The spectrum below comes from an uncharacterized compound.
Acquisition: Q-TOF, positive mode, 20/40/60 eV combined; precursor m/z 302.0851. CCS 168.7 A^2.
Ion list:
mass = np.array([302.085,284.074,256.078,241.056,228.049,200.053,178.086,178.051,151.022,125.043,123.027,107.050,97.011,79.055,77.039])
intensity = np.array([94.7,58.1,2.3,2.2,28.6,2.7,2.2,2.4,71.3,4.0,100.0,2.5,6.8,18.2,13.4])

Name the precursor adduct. [M+H]+
MolecularFormula: C16H15NO3S
Write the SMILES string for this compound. Cc1ccc(C(=O)O)cc1NC(=O)c1sccc1C1CC1
